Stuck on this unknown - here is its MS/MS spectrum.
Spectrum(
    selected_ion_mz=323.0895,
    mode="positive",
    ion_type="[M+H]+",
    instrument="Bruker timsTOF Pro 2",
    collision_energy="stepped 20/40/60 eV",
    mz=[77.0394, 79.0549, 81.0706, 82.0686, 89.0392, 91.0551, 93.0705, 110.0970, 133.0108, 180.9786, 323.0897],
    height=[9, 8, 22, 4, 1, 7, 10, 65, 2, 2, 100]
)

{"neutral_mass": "322.0810", "fragments": "110.0970 C7H12N+; 93.0705 C7H9+; 81.0706 C6H9+; 79.0549 C6H7+; 77.0394 C6H5+", "diagnostic_ions": "77.0394 = phenyl", "formula": "C15H18N2O2S2", "smiles": "O=S(=O)(NC12CCCC1CNC2)c1cc2ccccc2s1"}
